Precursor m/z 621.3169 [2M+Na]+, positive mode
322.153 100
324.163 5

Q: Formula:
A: C17H21N3O2
Q: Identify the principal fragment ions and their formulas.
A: 322.153 C17H21N3NaO2+
Q: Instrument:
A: Bruker timsTOF Pro 2
Q: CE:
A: 40 eV
Q: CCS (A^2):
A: 236.1
